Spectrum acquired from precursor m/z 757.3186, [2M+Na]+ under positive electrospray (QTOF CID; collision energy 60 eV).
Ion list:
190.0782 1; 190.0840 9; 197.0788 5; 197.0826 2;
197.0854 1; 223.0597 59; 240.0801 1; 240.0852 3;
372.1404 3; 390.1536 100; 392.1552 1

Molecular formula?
C19H21N5O3
Tentative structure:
CC(CO)(NC(=O)Nc1ccn(Cc2ccccn2)n1)c1cccc(O)c1
